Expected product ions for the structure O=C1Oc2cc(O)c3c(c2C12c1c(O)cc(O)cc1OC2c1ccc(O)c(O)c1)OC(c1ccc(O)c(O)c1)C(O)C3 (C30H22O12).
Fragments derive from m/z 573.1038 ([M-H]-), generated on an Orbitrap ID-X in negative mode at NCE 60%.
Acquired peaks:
| Peak m/z | height |
| --- | --- |
| 161.0245 | 44 |
| 163.0038 | 57 |
| 176.0115 | 93 |
| 177.0192 | 100 |
| 217.0502 | 46 |
| 227.0346 | 46 |
| 255.0291 | 74 |
| 285.0392 | 40 |
